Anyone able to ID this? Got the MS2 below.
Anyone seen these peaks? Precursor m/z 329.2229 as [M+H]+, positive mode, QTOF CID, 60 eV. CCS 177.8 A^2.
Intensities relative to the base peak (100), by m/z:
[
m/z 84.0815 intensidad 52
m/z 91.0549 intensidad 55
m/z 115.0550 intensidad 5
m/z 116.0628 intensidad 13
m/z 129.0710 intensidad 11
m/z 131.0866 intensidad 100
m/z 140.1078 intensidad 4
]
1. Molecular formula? C20H28N2O2
2. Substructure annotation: amide, benzene ring, piperidine
3. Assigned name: N-{1-[2-(1,2,3,4-tetrahydronaphthalen-1-yl)acetyl]piperidin-3-yl}propanamide
4. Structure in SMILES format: CCC(=O)NC1CCCN(C(=O)CC2CCCc3ccccc32)C1
